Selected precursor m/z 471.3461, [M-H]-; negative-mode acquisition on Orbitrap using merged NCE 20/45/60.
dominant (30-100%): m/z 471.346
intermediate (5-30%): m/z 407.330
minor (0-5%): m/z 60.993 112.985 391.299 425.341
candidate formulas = C18H46ClFN10O (+1.1 ppm), C28H50F2OS (-3.5 ppm), C30H48O4 (-4.0 ppm); 19 CHNOPSFCl formulas within 5 ppm
formula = C30H48O4
fragments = 425.341 C29H45O2-, 407.330 C29H43O-, 391.299 C28H39O-
np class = Terpenoids / Triterpenoids
name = Echinocystic acid
smiles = CC1(C)CCC2(C(=O)O)C(O)CC3(C)C(=CCC4C5(C)CCC(O)C(C)(C)C5CCC43C)C2C1
